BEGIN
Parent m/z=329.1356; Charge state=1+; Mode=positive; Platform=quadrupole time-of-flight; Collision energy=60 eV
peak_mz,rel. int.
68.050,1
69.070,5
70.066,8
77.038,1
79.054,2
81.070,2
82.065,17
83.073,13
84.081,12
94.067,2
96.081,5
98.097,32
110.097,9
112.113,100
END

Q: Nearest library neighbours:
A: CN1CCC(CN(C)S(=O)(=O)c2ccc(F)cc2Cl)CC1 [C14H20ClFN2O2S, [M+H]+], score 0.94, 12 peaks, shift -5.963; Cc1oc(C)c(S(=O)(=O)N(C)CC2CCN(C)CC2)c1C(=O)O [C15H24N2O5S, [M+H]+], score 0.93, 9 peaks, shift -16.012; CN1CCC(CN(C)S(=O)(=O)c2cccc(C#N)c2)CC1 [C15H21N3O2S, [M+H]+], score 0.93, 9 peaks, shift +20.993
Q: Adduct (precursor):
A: [M+H]+
Q: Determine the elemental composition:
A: C15H24N2O2S2
Q: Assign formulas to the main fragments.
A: 112.113 C7H14N+; 110.097 C7H12N+; 98.097 C6H12N+; 96.081 C6H10N+; 84.081 C5H10N+; 83.073 C5H9N+; 82.065 C5H8N+; 70.066 C4H8N+
Q: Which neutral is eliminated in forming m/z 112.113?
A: C8H11NO2S2
Q: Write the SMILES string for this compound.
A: CSc1ccccc1S(=O)(=O)N(C)CC1CCN(C)CC1
